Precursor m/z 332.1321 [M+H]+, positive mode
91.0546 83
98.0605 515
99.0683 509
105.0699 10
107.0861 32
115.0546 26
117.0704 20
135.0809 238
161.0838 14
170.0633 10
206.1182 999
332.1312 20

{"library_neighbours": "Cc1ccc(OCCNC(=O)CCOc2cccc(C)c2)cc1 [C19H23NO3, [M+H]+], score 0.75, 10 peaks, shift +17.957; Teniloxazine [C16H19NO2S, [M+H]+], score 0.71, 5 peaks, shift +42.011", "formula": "C18H21NO3S", "fragments": "206.1182 C12H16NO2+; 135.0809 C9H11O+; 99.0683 C5H9NO+; 98.0605 C5H8NO+; 91.0546 C7H7+", "smiles": "Cc1cccc(OC(C)C(=O)NCCS(=O)c2ccccc2)c1", "instrument": "Bruker timsTOF Pro 2", "collision_energy": "stepped 20/40/60 eV", "ccs": "180.9"}
